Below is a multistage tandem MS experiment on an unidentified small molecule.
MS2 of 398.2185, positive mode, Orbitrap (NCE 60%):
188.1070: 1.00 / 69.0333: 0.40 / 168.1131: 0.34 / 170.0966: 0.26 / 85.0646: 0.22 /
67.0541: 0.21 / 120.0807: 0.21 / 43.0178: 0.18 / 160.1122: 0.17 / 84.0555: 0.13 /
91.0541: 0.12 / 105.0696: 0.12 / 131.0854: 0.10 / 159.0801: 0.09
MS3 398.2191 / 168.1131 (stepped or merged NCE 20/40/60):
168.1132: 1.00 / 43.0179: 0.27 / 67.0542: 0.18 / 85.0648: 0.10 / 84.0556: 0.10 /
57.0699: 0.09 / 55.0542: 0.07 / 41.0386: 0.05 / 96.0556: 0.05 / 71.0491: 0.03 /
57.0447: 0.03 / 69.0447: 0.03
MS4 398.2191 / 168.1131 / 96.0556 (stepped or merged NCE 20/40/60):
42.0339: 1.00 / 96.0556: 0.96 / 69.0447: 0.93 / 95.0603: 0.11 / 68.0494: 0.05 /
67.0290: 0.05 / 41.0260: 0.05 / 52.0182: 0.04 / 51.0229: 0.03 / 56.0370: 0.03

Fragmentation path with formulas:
C21H28N5O3+, minus C13H14N2O2 gives C8H14N3O+, minus C4H8O gives C4H6N3+
- Adduct: [M+H]+
- Which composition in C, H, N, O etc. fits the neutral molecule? C21H27N5O3
- Structural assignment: n1(CC2CCCO2)cc(NC(=O)NC(CN2CCCC2=O)c2ccccc2)cn1
